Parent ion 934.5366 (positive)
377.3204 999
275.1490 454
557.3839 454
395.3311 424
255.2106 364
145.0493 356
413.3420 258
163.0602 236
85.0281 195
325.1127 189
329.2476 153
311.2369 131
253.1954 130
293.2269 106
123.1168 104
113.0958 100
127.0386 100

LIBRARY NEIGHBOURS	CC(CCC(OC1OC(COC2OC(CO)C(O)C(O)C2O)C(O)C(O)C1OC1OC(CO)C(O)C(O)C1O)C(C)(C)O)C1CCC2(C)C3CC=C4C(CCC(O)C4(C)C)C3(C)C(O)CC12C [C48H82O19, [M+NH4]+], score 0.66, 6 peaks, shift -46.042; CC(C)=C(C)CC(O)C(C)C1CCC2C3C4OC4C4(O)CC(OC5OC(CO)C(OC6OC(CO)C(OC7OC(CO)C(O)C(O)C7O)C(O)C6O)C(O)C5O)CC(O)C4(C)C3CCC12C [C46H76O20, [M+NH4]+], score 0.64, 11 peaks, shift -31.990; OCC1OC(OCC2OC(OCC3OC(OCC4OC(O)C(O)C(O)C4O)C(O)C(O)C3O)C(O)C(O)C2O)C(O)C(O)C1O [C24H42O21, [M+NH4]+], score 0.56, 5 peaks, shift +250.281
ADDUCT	[M+NH4]+
FORMULA	C46H76O18
SMILES	OC1C(OC2CC3=CCC4C5CCC(C(C)C(CC(C)=C(C)C)OC6OC(CO)C(O)C(O)C6O)C5(C)CCC4C3(C)C(O)C2)OC(COC2OC(CO)C(O)C(O)C2O)C(O)C1O
NAME	challenge-130
INSTRUMENT	Orbitrap ID-X
COLLISION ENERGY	NCE 20
